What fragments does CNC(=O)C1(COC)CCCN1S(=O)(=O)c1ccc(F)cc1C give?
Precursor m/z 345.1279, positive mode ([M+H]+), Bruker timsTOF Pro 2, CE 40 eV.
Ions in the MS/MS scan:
80.0494:57[C5H6N+] 82.0650:212[C5H8N+] 83.0290:29 84.0803:26[C5H10N+] 85.0647:35[C5H9O+] 98.0602:45[C5H8NO+] 109.0450:593[C7H6F+] 112.0760:152[C6H10NO+] 114.0917:999[C6H12NO+] 123.0915:23[C7H11N2+] 137.0513:38 173.0072:153[C7H6FO2S+]
CCS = 170.3
